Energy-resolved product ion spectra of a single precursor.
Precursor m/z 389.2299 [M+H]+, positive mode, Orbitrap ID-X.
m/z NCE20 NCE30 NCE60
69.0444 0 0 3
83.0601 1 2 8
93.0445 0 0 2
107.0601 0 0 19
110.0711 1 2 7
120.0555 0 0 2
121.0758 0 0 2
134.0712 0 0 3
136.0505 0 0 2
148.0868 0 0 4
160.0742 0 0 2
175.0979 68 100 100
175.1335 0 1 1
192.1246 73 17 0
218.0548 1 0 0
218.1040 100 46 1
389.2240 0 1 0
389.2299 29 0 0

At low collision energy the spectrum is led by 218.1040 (C10H12N5O+); at high energy, 175.0979 (C9H11N4+) takes over.
Formula	C19H28N6O3
Smiles	CC(NC(=O)NC(c1nccn1C)c1nccn1C)C1CC(C(=O)O)C1(C)C
